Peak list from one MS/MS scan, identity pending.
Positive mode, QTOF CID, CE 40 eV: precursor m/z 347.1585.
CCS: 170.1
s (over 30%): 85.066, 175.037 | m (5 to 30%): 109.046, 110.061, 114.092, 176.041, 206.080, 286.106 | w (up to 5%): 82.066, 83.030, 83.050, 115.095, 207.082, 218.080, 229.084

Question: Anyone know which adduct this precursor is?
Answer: [M+H]+
Question: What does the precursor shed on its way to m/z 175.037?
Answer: C8H16N2O2
Question: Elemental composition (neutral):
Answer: C16H21F3N2O3
Question: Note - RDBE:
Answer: 6
Question: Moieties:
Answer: amide; methoxy; secondary amine; benzene ring; piperidine; trifluoromethyl
Question: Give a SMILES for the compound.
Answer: c1cccc(CN(C)C(=O)C2(OC)CCNCC2)c1OC(F)(F)F
